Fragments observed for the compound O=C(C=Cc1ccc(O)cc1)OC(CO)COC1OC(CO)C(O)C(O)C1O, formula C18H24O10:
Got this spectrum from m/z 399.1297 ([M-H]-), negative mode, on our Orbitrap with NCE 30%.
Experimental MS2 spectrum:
large, >30% | 145.029 [C9H5O2-] / 163.039 [C9H7O3-]
medium, 5-30% | 399.129 [C18H23O10-] / 119.050 [C8H7O-] / 101.024 [C4H5O3-] / 59.013 [C2H3O2-] / 89.024 [C3H5O3-]
small, <5% | 71.013 [C3H3O2-] / 219.066 [C12H11O4-] / 119.035 [C4H7O4-]
